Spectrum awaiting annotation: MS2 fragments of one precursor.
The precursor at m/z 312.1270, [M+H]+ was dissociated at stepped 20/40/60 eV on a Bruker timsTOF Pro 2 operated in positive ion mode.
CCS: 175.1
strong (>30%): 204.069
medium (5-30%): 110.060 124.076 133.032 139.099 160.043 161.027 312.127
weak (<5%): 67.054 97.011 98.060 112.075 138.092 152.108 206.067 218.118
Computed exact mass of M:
311.1191
Identify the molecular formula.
C15H21NO4S
How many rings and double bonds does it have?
6
Identify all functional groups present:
amide, benzene ring
Structural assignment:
O=C(CC1CCS(=O)(=O)C1)NCCOc1cccc(C)c1
